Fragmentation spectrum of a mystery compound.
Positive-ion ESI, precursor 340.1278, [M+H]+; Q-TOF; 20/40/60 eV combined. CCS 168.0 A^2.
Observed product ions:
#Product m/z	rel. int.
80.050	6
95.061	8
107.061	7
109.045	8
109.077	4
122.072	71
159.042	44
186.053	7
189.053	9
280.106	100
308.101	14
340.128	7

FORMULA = C16H16F3N3O2
SMILES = COC(C(=O)N1CCc2cn[nH]c2C1)c1ccccc1C(F)(F)F
